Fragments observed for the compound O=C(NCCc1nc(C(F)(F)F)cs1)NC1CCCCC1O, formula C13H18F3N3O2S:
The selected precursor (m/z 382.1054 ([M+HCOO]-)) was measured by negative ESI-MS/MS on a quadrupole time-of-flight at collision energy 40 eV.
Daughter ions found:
dominant [30-100%]	140.072 [C7H10NO2-], 157.098 [C7H13N2O2-], 165.994 [C5H3F3NS-]
intermediate [5-30%]	112.077 [C6H10NO-], 114.092 [C6H12NO-]
minor [0-5%]	124.967, 145.989
CCS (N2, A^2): 185.4
